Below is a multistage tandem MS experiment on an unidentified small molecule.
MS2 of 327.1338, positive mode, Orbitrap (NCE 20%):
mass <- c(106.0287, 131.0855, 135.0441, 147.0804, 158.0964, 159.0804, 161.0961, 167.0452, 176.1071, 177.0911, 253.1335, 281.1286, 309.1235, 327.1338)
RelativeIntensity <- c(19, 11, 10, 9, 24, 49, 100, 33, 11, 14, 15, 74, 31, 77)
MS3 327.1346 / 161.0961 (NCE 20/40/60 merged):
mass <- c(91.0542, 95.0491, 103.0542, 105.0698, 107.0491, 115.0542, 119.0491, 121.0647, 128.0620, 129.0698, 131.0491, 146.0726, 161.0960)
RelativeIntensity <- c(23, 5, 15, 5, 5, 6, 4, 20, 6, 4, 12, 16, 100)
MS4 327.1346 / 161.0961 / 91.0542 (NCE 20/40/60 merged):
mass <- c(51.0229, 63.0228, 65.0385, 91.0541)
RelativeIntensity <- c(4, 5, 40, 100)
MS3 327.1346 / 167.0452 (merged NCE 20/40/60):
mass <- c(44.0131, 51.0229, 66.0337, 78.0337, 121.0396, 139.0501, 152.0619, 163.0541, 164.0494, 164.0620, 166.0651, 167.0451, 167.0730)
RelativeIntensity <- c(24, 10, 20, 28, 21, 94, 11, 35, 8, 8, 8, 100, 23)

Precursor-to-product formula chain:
C18H19N2O4+, minus C7H6N2O3 gives C11H13O+, minus C4H6O gives C7H7+
C18H19N2O4+, minus C11H12O gives C7H7N2O3+
1. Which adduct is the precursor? [M+H]+
2. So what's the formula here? C18H18N2O4
3. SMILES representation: COc1ccc(C(NC(=O)c2cc(C(=O)O)ccn2)C2CC2)cc1
